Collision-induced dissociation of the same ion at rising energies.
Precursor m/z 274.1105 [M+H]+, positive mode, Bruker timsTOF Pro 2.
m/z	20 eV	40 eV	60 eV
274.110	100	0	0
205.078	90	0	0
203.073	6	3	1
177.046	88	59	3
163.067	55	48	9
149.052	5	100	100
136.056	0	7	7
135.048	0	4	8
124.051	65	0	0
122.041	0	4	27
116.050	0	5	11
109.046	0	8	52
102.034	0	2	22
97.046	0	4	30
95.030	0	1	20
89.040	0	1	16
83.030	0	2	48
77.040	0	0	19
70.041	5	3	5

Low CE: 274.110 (C13H13FN5O+) most intense. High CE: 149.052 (C8H6FN2+) most intense.
fragments	205.078 C11H10FN2O+, 177.046 C9H6FN2O+, 163.067 C9H8FN2+, 149.052 C8H6FN2+, 109.046 C7H6F+, 97.046 C6H6F+, 95.030 C6H4F+
formula	C13H12FN5O
name	3-(2-fluoro-4-methylphenyl)-5-[2-(1H-1,2,4-triazol-1-yl)ethyl]-1,2,4-oxadiazole
smiles	Cc1ccc(-c2noc(CCn3cncn3)n2)c(F)c1
